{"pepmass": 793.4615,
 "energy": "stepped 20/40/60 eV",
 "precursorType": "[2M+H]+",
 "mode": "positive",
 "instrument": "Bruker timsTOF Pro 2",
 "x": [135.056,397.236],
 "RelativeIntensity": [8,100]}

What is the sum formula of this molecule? C21H28N6O2
What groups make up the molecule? amide; pyrrolidine; imidazole; pyrazole
Best-matching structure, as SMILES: Cn1cncc1C1CN(C(=O)c2cnn(C3CC3)c2)CC1CNC(=O)C1(C)CC1
